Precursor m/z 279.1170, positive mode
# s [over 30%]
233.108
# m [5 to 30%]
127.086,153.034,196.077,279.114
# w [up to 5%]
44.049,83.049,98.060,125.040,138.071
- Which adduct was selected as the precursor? [M+H-H2O]+
- Possible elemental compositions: C22H16O (+0.6 ppm), C11H21FN2O4S (-1.1 ppm), C14H20N2O3S (+2.8 ppm), C10H19F2N4O2P (-3.6 ppm); 17 CHNOPSFCl formulas within 5 ppm
- Deduce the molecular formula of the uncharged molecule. C14H20N2O3S
- Which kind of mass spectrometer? Orbitrap ID-X
- Energy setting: 20% (normalized)
